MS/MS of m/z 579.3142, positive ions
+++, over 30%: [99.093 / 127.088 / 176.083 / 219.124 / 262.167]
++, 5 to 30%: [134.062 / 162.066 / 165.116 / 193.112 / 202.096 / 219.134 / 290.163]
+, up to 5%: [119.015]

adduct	[2M+H]+
neutral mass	289.1539
formula	C14H19N5O2
fragments	290.163 C14H20N5O2+; 262.167 C13H20N5O+; 219.124 C11H15N4O+; 202.096 C11H12N3O+; 176.083 C9H10N3O+; 162.066 C8H8N3O+; 127.088 C6H11N2O+; 99.093 C5H11N2+
smiles	Cc1c(-c2cc(CN3CCNC(=O)C3C)on2)cnn1C
instrument	Bruker timsTOF Pro 2
collision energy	60 eV
ccs	228.2
